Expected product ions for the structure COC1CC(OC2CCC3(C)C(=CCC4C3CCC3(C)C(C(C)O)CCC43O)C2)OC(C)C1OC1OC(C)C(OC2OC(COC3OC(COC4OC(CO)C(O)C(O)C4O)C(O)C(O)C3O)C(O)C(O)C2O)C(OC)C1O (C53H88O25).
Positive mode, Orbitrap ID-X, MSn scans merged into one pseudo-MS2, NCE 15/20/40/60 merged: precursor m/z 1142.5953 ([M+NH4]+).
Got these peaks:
above 30% of base peak: 85.0283 145.0495 179.0552 325.1131
5-30%: 69.0334 97.0283 127.0389 133.0496 163.0600 281.2265 299.2375 341.1081
